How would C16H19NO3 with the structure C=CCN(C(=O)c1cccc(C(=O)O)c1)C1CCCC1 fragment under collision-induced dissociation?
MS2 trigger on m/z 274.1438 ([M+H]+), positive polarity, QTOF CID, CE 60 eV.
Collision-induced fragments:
strong (>30%): 65.039 [C5H5+] 121.029 [C7H5O2+]
medium (5-30%): 75.023 [C6H3+] 93.034 [C6H5O+] 103.018 [C7H3O+] 148.041 [C8H6NO2+] 149.023 [C8H5O3+]
weak (<5%): 102.034
CCS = 164.5
